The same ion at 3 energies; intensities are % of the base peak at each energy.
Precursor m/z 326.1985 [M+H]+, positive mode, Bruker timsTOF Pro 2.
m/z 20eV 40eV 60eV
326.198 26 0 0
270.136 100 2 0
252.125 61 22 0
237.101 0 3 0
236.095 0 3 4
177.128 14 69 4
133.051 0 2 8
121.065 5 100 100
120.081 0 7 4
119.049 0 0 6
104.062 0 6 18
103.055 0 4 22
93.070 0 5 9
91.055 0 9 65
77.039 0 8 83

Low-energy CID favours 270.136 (C14H16N5O+), whereas high-energy CID favours 121.065 (C8H9O+).
{"formula": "C18H23N5O", "smiles": "Cn1ncc2c(NCc3cccc(COC(C)(C)C)c3)ncnc21", "name": "N-({3-[(tert-butoxy)methyl]phenyl}methyl)-1-methyl-1H-pyrazolo[3,4-d]pyrimidin-4-amine"}
